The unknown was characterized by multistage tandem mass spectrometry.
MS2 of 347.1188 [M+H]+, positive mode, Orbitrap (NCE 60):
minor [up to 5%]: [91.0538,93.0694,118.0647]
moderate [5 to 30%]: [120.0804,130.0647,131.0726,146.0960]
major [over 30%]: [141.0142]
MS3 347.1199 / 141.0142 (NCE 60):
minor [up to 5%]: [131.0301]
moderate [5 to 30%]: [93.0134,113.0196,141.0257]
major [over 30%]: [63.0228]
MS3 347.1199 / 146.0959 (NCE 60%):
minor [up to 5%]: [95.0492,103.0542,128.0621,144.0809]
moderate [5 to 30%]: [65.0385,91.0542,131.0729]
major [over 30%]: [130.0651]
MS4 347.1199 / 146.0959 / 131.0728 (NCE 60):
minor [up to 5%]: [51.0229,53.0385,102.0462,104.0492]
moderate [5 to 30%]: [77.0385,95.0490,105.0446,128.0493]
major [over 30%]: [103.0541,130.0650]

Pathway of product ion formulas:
C18H17F2N2O3+, minus C11H14N2O2 gives C7H3F2O+
C18H17F2N2O3+, minus C8H5F2NO3 gives C10H12N+, minus CH3 gives C9H9N+
Molecular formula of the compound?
C18H16F2N2O3
Can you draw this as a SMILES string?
Cc1ccc(N2CC(CNC(=O)c3c(F)cccc3F)OC2=O)cc1
